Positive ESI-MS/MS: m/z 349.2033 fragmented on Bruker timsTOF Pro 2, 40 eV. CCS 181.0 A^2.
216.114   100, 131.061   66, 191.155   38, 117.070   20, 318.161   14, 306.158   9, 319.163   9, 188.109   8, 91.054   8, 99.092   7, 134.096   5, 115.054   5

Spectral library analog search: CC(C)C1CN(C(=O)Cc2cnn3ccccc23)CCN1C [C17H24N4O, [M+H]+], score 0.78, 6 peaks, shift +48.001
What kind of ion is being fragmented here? [M+H]+
Formulas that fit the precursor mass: C21H24N4O (+2.9 ppm), C17H32O5S (-2.9 ppm), C13H25F5N4O (+3.4 ppm); 32 CHNOPSFCl formulas within 10 ppm
Molecular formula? C21H24N4O
Structure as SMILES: CN1CCN(C(=O)Cc2ccc3cn[nH]c3c2)CC1Cc1ccccc1
